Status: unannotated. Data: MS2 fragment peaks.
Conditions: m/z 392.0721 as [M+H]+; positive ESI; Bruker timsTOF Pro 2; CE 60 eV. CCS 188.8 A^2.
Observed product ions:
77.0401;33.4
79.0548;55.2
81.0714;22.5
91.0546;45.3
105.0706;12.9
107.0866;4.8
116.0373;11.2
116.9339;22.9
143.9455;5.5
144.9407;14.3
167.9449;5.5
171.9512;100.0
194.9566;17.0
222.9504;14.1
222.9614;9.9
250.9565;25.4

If [M+H]+ is correct, the neutral compound is 392.0721 - 1.0073 = 391.0648 Da.
The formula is C16H18BrN5O2 (+1.1 ppm, RDBE 10).
Annotated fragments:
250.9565 C8H4BrN4O+, loss of C8H15NO
222.9614 C7H4BrN4+, loss of C9H15NO2
144.9407 C3H2BrN2+, loss of C13H17N3O2
107.0866 C8H11+, loss of C8H8BrN5O2
105.0706 C8H9+, loss of C8H10BrN5O2
91.0546 C7H7+, loss of C9H12BrN5O2
81.0714 C6H9+, loss of C10H10BrN5O2
79.0548 C6H7+, loss of C10H12BrN5O2
77.0401 C6H5+, loss of C10H14BrN5O2
Putative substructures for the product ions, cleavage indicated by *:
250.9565 *C(=O)c1ccc(-n2cc(Br)cn2)nn1
222.9614 *c1ccc(-n2cc(Br)cn2)nn1
144.9407 *n1cc(Br)cn1
Taken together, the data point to O=C(NC1CCOC(C2CC2)C1)c1ccc(-n2cc(Br)cn2)nn1 (C16H18BrN5O2).
